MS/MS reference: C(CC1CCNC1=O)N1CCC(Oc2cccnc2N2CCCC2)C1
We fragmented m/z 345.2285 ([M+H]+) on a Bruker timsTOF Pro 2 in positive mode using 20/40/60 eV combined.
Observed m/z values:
strong (>30%): 112.076 [C6H10NO+] 141.103 [C7H13N2O+] 345.229 [C19H29N4O2+]
medium (5-30%): 69.070 [C5H9+] 81.045 [C4H5N2+] 165.103 [C9H13N2O+] 181.134 [C10H17N2O+] 197.109 [C13H13N2+]
